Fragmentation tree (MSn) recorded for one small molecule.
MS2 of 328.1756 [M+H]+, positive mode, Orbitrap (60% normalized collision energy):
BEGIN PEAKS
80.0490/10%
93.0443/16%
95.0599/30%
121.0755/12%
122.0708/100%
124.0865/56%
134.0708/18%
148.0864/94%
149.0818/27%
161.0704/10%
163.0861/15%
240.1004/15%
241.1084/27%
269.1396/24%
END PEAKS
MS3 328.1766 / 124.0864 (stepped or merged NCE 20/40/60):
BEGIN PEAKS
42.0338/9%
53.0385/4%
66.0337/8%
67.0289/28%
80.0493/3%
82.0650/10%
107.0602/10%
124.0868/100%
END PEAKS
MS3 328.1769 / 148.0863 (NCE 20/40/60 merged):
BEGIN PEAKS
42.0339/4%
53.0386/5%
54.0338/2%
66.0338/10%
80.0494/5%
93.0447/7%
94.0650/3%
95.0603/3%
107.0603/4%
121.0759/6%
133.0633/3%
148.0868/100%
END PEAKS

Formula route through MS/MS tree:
C17H22N5O2+, minus C11H12N2O2 gives C6H10N3+
C17H22N5O2+, minus C9H12N2O2 gives C8H10N3+
Q: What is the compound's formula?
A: C17H21N5O2
Q: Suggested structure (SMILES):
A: Cc1ccc(N2CC(N(C)C(=O)c3noc4c3CCCC4)C2)nn1
